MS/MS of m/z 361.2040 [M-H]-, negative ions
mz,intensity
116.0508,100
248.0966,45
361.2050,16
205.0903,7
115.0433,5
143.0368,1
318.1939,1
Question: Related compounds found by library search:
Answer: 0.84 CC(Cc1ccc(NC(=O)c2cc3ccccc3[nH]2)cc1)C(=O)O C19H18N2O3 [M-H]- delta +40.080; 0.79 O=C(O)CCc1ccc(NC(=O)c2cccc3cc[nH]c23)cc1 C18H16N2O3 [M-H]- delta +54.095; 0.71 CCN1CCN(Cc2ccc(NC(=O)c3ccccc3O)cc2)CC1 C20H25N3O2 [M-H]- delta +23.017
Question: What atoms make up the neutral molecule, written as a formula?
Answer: C22H26N4O
Question: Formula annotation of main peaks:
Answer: 248.0966 C16H12N2O-; 116.0508 C8H6N-; 115.0433 C8H5N-
Question: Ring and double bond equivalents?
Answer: 12
Question: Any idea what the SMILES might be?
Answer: CCN1CCN(Cc2ccc(NC(=O)c3cc4ccccc4[nH]3)cc2)CC1
Question: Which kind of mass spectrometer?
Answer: Bruker timsTOF Pro 2
Question: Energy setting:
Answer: 40 eV
Question: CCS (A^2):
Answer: 206.9
